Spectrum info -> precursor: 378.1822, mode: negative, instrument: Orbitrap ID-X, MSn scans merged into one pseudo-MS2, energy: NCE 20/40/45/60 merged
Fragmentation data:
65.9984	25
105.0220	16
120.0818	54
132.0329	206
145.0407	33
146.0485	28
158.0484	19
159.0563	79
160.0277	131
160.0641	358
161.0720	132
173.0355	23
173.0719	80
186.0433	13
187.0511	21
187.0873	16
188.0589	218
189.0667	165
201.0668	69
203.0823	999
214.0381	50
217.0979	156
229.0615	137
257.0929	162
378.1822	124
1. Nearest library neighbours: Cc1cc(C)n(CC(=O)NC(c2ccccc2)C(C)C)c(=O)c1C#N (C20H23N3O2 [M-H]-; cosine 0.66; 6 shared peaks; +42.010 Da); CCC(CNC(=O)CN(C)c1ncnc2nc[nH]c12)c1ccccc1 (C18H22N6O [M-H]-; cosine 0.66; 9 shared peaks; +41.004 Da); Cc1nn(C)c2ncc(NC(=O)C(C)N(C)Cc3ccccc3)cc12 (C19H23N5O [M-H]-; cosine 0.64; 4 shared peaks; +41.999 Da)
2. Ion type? [M-H]-
3. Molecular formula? C22H25N3O3
4. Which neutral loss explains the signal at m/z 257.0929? C8H11N
5. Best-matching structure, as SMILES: CCc1ccc(NC(=O)Cn2c(C(C)C)nc3cc4c(cc32)OCCO4)cc1
